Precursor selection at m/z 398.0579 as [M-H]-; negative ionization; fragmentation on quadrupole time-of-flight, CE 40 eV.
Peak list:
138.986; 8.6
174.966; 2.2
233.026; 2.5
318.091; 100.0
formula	C16H18ClN3O5S
fragments	318.091 C15H16N3O3S-; 138.986 C6H3O2S-
rdbe	9
smiles	Cc1c(NS(=O)(=O)c2ccc(C(=O)O)c(Cl)c2)cnn1C1CCOCC1
